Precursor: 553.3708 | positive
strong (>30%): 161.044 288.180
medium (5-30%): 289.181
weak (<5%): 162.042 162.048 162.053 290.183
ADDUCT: [2M+Na]+
NEUTRAL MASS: 265.1903
FORMULA: C13H23N5O
SMILES: C(=O)(NCc1ncn(C)n1)N(CC)C1CC(C)(C)C1
INSTRUMENT: Bruker timsTOF Pro 2
COLLISION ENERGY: 60 eV
CCS: 244.1
